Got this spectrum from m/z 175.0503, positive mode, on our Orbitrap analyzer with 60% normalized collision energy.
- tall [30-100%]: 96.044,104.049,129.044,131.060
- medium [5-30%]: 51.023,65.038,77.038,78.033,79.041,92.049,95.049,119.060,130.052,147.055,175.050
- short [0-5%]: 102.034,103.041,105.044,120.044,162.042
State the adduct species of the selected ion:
[M+H]+
Neutral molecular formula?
C9H6N2O2
Which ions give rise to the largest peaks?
147.055 C8H7N2O+; 131.060 C8H7N2+; 130.052 C8H6N2+; 129.044 C8H5N2+
Which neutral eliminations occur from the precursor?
CO (carbon monoxide) to 147.055, CO2 (carbon dioxide) to 131.060, CH2O2 (formic acid (or H2O + CO)) to 129.044
Proposed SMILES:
O=C(O)c1cnc2cnccc2c1
Proposed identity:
1,7-NAPHTHYRIDINE-3-CARBOXYLIC ACID
